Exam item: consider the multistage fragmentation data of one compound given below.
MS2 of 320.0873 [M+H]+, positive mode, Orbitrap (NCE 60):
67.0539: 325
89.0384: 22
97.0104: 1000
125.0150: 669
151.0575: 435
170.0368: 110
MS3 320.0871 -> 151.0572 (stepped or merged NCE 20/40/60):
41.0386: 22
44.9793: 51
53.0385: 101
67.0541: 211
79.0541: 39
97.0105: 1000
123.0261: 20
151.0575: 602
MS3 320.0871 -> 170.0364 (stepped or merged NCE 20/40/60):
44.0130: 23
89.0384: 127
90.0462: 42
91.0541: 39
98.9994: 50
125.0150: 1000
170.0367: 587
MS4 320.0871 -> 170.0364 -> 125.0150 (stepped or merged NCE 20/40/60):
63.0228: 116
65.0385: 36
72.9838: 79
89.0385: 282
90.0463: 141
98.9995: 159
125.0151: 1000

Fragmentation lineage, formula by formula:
C17H19ClNOS+ -(C8H8ClNO)-> C9H11S+
C17H19ClNOS+ -(C9H10S)-> C8H9ClNO+ -(CH3NO)-> C7H6Cl+
Formula	C17H18ClNOS
Smiles	O=C(Cc1ccccc1Cl)NC1(c2cccs2)CCCC1
